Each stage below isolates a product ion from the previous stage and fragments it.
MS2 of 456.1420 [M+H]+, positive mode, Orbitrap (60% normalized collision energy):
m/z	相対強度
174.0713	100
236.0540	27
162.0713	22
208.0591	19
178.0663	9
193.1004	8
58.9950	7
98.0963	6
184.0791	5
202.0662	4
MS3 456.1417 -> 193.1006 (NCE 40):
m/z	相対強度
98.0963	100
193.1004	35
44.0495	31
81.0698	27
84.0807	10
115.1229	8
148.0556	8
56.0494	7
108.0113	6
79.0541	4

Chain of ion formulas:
C20H27FN3O4S2+ -(C13H10FNO2S)-> C7H17N2O2S+
Molecular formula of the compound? C20H26FN3O4S2. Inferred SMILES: C1CC2(c3ccc(F)cc3)SCC(C(=O)N3CCCCC3CNS(C)(=O)=O)N2C1=O.
